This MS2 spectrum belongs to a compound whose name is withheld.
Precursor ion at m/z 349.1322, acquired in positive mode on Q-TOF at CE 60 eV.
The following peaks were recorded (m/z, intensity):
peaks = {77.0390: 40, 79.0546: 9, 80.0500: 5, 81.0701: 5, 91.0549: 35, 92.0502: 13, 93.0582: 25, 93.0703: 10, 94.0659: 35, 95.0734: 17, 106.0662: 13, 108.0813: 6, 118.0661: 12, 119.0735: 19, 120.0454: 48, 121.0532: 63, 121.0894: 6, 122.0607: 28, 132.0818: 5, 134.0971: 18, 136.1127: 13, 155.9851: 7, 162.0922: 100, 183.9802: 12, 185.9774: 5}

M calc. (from [M+H]+): 349.1322 - 1.0073 = 348.1249 Da
For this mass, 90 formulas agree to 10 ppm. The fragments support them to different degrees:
C14H22FN2O5P -0.3 ppm, 100%
C11H21ClN8OS +0.5 ppm, 100%
C18H21ClN2O3 +2.5 ppm, 99%
Both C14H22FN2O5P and C18H21ClN2O3 rationalize the MS/MS pattern to the same extent, and the correct formula is C18H21ClN2O3 (+2.5 ppm, RDBE 9).
Going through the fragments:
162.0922 C10H12NO+, loss of C8H10ClNO2
120.0454 C7H6NO+, loss of C11H16ClNO2
94.0659 C6H8N+, loss of C12H14ClNO3
91.0549 C7H7+, loss of C11H15ClN2O3
77.0390 C6H5+, loss of C12H17ClN2O3; phenyl
Here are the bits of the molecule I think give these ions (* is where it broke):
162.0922 *C(=O)c1cc(C)n(C2CC2)c1C
120.0454 *C(=O)c1cc(C)n(*)c1C
94.0659 *c1cc(C)n(*)c1C
Best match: N-(4-chloro-2,5-dimethoxyphenyl)-1-cyclopropyl-2,5-dimethyl-1H-pyrrole-3-carboxamide (C18H21ClN2O3), SMILES COc1cc(NC(=O)c2cc(C)n(C3CC3)c2C)c(OC)cc1Cl
